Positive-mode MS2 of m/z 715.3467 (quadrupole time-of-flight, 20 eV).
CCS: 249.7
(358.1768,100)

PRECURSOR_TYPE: [2M+H]+
What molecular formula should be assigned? C19H23N3O4
Determine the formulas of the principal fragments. 358.1768 C19H24N3O4+
